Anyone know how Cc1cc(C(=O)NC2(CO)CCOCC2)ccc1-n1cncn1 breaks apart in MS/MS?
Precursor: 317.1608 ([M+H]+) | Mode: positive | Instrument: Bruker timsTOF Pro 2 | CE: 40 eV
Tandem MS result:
BIG PEAKS (over 30%)	203.0934
MID-SIZE PEAKS (5 to 30%)	133.0763 160.0874 204.0896 317.1619
SMALL PEAKS (up to 5%)	159.0561 159.0792 186.0668
Collision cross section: 190.9
